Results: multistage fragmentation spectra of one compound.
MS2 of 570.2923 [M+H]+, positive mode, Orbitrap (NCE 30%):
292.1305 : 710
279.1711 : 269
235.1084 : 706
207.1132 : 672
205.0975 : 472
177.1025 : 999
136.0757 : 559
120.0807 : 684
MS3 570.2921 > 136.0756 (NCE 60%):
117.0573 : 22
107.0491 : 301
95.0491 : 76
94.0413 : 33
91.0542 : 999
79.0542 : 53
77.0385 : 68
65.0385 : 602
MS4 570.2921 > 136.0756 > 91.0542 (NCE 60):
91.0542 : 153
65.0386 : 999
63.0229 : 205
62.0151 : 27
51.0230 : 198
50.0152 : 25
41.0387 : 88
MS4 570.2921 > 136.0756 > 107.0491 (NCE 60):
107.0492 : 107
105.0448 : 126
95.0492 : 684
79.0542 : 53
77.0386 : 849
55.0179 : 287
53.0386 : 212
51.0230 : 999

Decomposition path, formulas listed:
C29H40N5O7+ -(C21H30N4O6)-> C8H10NO+ -(CH3NO)-> C7H7+
C29H40N5O7+ -(C21H30N4O6)-> C8H10NO+ -(CH3N)-> C7H7O+
FORMULA	C29H39N5O7
CLASS	Carboxylic acids and derivatives / Amino acids, peptides, and analogues
SMILES	CC(C)CC(NC(=O)C(Cc1ccccc1)NC(=O)CNC(=O)C(C)NC(=O)C(N)Cc1ccc(O)cc1)C(=O)O
NAME	DADLE
